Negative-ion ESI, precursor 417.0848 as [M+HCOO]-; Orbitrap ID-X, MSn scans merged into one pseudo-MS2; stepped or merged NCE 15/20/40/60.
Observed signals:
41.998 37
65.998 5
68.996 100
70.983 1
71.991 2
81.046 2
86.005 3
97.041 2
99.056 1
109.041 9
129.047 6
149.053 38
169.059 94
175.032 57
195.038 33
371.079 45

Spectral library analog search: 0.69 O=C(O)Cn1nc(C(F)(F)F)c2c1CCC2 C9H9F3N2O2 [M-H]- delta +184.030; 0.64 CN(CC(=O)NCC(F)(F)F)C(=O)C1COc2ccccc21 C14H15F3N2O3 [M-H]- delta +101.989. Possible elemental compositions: C15H15F3N4O2S (-0.5 ppm), C14H26Cl2N2OS2 (+0.6 ppm), C17H13FN4O5 (-1.1 ppm), C10H16ClF3N8S (+1.8 ppm), C11H18ClFN4O7 (+4.8 ppm); 76 CHNOPSFCl formulas within 5 ppm. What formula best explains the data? C15H15F3N4O2S. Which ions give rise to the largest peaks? 371.079 C15H14F3N4O2S-, 175.032 C6H5F2N2O2-, 169.059 C5H8F3N2O-, 149.053 C5H7F2N2O-, 68.996 CF3-. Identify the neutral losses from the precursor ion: CH2O2 (formic acid from the adduct) to 371.079. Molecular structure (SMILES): CC(NC(=O)Nc1csnc1-c1ccccc1)C(=O)NCC(F)(F)F.
